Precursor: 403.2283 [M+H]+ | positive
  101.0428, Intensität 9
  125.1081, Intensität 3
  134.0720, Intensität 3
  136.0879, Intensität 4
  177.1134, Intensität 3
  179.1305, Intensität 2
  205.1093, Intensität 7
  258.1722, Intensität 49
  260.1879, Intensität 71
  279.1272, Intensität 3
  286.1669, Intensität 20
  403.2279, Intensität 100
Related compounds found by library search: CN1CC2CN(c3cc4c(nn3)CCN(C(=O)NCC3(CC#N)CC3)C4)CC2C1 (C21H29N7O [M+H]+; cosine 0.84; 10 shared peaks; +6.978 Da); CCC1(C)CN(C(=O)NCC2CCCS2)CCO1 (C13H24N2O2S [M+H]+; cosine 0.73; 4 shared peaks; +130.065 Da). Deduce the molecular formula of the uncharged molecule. C20H30N6OS. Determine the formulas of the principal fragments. 286.1669 C15H20N5O+, 260.1879 C14H22N5+, 258.1722 C14H20N5+. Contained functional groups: tertiary amine; urea; thioether; pyrrolidine. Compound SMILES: CN1CC2CN(c3cc4c(nn3)CCN(C(=O)NCC3CCCS3)C4)CC2C1. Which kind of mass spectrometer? Bruker timsTOF Pro 2. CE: 40 eV. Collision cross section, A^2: 202.4.
